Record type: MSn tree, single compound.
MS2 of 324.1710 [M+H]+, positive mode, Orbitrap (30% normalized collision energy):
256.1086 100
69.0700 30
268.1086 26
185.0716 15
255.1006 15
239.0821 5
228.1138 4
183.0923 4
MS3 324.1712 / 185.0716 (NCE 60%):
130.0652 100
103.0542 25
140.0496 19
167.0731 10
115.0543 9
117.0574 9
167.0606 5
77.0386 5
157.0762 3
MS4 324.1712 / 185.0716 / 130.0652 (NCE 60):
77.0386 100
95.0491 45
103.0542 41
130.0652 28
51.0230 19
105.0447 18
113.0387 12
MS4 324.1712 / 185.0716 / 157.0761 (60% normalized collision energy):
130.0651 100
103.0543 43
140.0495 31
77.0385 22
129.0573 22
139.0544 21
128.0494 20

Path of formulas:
C19H22N3O2+, minus C8H13NO gives C11H9N2O+, minus C2HNO gives C9H8N+
C19H22N3O2+, minus C8H13NO gives C11H9N2O+, minus CO gives C10H9N2+
Q: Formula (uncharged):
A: C19H21N3O2
Q: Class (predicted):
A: Carboxylic acids and derivatives / Amino acids, peptides, and analogues
Q: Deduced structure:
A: C=CC(C)(C)c1[nH]c2ccccc2c1C=C1NC(=O)C(C)NC1=O
Q: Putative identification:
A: neoechinulin A
